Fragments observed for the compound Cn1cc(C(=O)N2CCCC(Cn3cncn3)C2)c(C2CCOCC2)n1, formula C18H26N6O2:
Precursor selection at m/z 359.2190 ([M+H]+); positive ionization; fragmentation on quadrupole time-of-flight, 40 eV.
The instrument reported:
95.061, int 6 [C5H7N2+]; 106.066, int 17 [C7H8N+]; 121.077, int 11 [C7H9N2+]; 123.056, int 11 [C6H7N2O+]; 132.069, int 6 [C8H8N2+]; 137.108, int 24 [C8H13N2+]; 147.092, int 100 [C9H11N2+]; 149.072, int 35 [C8H9N2O+]; 151.087, int 8 [C8H11N2O+]; 165.103, int 47 [C9H13N2O+]; 175.087, int 20 [C10H11N2O+]; 193.099, int 31 [C10H13N2O2+]
Collision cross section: 178.8
